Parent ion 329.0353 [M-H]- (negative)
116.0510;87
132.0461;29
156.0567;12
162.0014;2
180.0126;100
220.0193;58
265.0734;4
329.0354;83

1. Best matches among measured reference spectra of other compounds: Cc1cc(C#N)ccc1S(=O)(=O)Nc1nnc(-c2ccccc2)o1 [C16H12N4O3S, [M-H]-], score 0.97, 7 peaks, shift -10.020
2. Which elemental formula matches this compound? C14H10N4O4S
3. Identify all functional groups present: nitrile; sulfonamide; benzene ring; furan
4. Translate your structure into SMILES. Cc1cc(C#N)ccc1S(=O)(=O)Nc1nnc(-c2ccco2)o1
5. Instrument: Bruker timsTOF Pro 2
6. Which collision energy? stepped 20/40/60 eV
7. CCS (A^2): 173.0
